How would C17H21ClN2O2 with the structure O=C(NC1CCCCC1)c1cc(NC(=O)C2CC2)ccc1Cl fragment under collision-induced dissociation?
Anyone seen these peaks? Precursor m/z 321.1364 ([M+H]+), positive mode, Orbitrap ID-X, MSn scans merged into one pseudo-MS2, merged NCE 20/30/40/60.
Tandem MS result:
# Large, 30-100%
69.0334 [C4H5O+] / 222.0317 [C11H9ClNO2+] / 321.1360 [C17H22ClN2O2+]
# Medium, 5-30%
41.0386 [C3H5+] / 55.0542 [C4H7+] / 90.0337 [C6H4N+] / 98.9995 / 126.0104 [C6H5ClN+] / 131.0729 [C9H9N+] / 144.0210 / 154.0053 [C7H5ClNO+] / 194.0367 [C10H9ClNO+] / 239.0581 [C11H12ClN2O2+]
# Small, 0-5%
72.9839 / 83.0853 [C6H11+] / 109.0521 / 123.9948 [C6H3ClN+] / 130.0651 [C9H8N+] / 154.9893 / 179.9846 [C8H3ClNO2+]
